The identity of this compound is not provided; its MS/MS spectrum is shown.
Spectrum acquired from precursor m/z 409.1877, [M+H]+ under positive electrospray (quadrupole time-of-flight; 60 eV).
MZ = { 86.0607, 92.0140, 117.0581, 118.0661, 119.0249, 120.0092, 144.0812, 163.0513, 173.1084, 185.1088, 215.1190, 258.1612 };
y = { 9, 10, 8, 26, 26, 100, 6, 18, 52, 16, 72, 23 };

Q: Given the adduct [M+H]+, what is the neutral mass? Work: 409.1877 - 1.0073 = 408.1804 Da.
Mass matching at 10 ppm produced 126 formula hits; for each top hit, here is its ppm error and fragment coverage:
C15H24N10O2S 0.0 ppm, 100%
C19H25FN4O5 -1.2 ppm, 100%
C22H24N4O4 +1.6 ppm, 100%
Result: C22H24N4O4 (+1.6 ppm, RDBE 13). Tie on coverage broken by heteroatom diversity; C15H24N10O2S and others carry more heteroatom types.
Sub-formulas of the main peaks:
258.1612 C15H20N3O+, loss of C7H5NO3
215.1190 C13H15N2O+, loss of C9H10N2O3
185.1088 C12H13N2+, loss of C10H12N2O4
173.1084 C11H13N2+, loss of C11H12N2O4
163.0513 C8H7N2O2+, loss of C14H18N2O2
120.0092 C6H2NO2+, loss of C16H23N3O2
119.0249 C6H3N2O+, loss of C16H22N2O3
Proposed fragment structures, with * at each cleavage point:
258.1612 *N1CCOCC1c1c(C)nn(-c2ccccc2)c1C
215.1190 *OCC(*)c1c(C)nn(-c2ccccc2)c1C
185.1088 *C(*)c1c(C)nn(-c2ccccc2)c1C
173.1084 *c1c(C)nn(-c2ccccc2)c1C
Hence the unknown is COC(=O)c1ccc(C(=O)N2CCOCC2c2c(C)nn(-c3ccccc3)c2C)[nH]1, corresponding to C22H24N4O4.
Heads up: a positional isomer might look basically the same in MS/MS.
